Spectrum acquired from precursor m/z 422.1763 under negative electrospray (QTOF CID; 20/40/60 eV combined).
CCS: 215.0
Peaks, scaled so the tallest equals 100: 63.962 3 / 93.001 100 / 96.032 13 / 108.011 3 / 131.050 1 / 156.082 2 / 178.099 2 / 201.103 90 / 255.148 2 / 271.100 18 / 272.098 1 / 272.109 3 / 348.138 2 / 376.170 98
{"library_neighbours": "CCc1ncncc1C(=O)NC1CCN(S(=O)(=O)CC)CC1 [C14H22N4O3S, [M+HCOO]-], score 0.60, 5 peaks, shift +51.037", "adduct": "[M+HCOO]-", "candidate_formulas": "C11H29ClFN7O2S (+1.3 ppm), C19H27N3O3S (+2.1 ppm), C12H27F3N5O3P (-6.0 ppm); 68 CHNOPSFCl formulas within 10 ppm", "formula": "C19H27N3O3S", "neutral_losses": "CH2O2 (formic acid from the adduct) to 376.170", "smiles": "C#CCN(Cc1ccc(C)cc1)C(=O)NC1CCN(S(=O)(=O)CC)CC1", "name": "3-[1-(ethanesulfonyl)piperidin-4-yl]-1-[(4-methylphenyl)methyl]-1-(prop-2-yn-1-yl)urea"}
